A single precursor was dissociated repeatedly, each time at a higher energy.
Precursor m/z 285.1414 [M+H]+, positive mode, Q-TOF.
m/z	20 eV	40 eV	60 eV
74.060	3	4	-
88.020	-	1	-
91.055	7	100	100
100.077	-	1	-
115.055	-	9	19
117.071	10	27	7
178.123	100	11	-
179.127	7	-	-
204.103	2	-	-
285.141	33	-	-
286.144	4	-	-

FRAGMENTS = 115.055 C9H7+; 91.055 C7H7+
FORMULA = C14H18F2N2O2
SMILES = O=C(NCC(F)F)N1CCOC(Cc2ccccc2)C1
